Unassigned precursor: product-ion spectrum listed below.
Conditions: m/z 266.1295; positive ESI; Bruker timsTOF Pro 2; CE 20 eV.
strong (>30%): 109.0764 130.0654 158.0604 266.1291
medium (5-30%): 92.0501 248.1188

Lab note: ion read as [M+H]+, so M = 266.1295 - 1.0073 = 265.1222 Da.
For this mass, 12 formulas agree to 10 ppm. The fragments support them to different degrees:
C8H17ClFN7 +1.6 ppm, 90%
C13H16FN3O2 -1.6 ppm, 90%
C16H15N3O +2.7 ppm, 96%
C9H12FN9 +8.5 ppm, 73%
Under C16H15N3O, m/z 248.1188 reads as C16H14N3+; under C8H17ClFN7 it has no valid formula.
Preferred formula C16H15N3O -- +2.7 ppm, RDBE 11, strongest fragment support.
The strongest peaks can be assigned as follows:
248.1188 C16H14N3+, loss of water (H2O)
158.0604 C10H8NO+, loss of C6H8N2
130.0654 C9H8N+, loss of C7H8N2O; indolylmethyl (quinolinium)
109.0764 C6H9N2+, loss of C10H7NO
92.0501 C6H6N+, loss of C10H10N2O
Best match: 2-(1H-indol-3-yl)-N-[(pyridin-2-yl)methyl]acetamide (C16H15N3O), SMILES O=C(Cc1c[nH]c2ccccc12)NCc1ccccn1
